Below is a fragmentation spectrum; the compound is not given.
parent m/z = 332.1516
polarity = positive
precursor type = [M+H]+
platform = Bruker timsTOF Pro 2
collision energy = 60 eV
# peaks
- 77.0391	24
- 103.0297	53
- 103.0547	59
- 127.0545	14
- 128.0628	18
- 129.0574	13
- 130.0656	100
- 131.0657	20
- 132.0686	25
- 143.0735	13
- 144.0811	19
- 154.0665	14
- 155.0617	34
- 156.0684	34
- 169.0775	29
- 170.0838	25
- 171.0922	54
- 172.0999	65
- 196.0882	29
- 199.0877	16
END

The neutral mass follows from [M+H]+ as 332.1516 - 1.0073 = 331.1443 Da.
41 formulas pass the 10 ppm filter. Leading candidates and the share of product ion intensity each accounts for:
C16H18FN5O2 -0.4 ppm, 97%
C17H22N3O2P -1.9 ppm, 97%
C18H22ClN3O -2.5 ppm, 97%
C19H17N5O +3.1 ppm, 97%
Equal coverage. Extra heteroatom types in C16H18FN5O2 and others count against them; C19H17N5O stands (+3.1 ppm, RDBE 14).
Fragment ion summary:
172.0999 C11H12N2+, loss of C8H6N3O
171.0922 C11H11N2+, loss of C8H7N3O
156.0684 C10H8N2+, loss of C9H10N3O
155.0617 C10H7N2+, loss of C9H11N3O
103.0297 C6H3N2+, loss of C13H15N3O
Rough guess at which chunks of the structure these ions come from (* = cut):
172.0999 *c1ccc(-n2nc(C)cc2C)cc1
171.0922 *c1ccc(-n2nc(C)cc2C)cc1
103.0297 *c1ncccc1C#N
Match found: C19H17N5O / Cc1cc(C)n(-c2ccc(C(=O)N(C)c3ncccc3C#N)cc2)n1
